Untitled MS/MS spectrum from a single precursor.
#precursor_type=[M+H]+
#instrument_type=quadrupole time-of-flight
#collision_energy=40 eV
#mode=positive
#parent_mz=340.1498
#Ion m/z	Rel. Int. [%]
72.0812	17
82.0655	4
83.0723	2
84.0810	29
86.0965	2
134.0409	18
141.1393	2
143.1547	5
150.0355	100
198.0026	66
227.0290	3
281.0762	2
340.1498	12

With [M+H]+ as the ion type, we get M = 340.1498 - 1.0073 = 339.1425.
Taking C16H22FN3O2S from the 49 candidates at 10 ppm (+2.5 ppm error, RDBE 7).
How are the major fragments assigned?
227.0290 C9H8FN2O2S+, loss of C7H15N
198.0026 C8H5FNO2S+, loss of C8H18N2
143.1547 C8H19N2+, loss of C8H4FNO2S
134.0409 C8H5FN+, loss of C8H18N2O2S
84.0810 C5H10N+, loss of C11H13FN2O2S
82.0655 C5H8N+, loss of C11H15FN2O2S
72.0812 C4H10N+, loss of C12H13FN2O2S
Substructures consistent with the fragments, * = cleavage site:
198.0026 *S(=O)(=O)c1c[nH]c2cccc(F)c12
143.1547 *N1CCC(CN(C)CC)C1
134.0409 *c1c[nH]c2cccc(F)c12
82.0655 *CC1CCN(*)C1
Identified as ethyl({1-[(4-fluoro-1H-indol-3-yl)sulfonyl]pyrrolidin-3-yl}methyl)methylamine (C16H22FN3O2S); SMILES: CCN(C)CC1CCN(S(=O)(=O)c2c[nH]c3cccc(F)c23)C1
